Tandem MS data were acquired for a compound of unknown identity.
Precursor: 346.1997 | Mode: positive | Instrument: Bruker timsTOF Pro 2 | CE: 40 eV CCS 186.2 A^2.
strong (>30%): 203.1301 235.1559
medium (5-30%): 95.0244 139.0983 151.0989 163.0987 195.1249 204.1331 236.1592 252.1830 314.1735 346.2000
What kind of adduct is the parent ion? [M+H]+. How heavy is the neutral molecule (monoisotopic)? 345.1913. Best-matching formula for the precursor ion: C16H24N7O2+. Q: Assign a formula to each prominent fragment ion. 235.1559 C12H19N4O+, 203.1301 C11H15N4+, 163.0987 C8H11N4+. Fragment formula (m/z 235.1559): C12H19N4O+. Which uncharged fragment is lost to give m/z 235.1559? C4H5N3O. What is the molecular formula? C16H23N7O2. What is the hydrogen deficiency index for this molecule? 9. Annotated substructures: amide; methoxy; aniline nitrogen; pyrrolidine; pyrazole; pyrimidine. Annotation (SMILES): COC1CC(CNC(=O)c2cn[nH]c2)N(c2cc(N(C)C)ncn2)C1.
